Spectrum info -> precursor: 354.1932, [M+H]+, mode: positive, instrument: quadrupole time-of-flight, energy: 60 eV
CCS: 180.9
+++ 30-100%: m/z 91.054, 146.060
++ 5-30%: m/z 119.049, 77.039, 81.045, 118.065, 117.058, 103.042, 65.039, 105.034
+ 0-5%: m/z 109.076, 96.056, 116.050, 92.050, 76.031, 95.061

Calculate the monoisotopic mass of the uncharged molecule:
353.1852
Write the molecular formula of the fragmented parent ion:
C19H24N5O2+
The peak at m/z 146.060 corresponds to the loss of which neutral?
C10H16N4O
Which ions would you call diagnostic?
91.054 = benzyl/tropylium; 77.039 = phenyl
Molecular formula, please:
C19H23N5O2
Functional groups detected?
lactam; methoxy; secondary amine; nitrile; benzene ring; pyrazole
Candidate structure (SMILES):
CCn1nccc1C1NC(=O)CCC1NCc1ccc(OC)c(C#N)c1
